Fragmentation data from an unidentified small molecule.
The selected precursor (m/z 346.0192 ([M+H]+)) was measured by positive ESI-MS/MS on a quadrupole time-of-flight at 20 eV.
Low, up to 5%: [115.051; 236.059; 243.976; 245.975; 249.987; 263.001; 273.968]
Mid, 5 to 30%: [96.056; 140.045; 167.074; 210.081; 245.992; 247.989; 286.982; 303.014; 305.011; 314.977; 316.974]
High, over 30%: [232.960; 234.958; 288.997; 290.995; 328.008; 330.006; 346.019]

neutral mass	345.0113
neutral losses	H2O (water) to 328.008, CH5N (methylamine) to 314.977
formula	C15H12BrN3O2
rdbe	11
smiles	CNC(=O)Cc1noc(-c2cc(Br)cc3ccccc23)n1
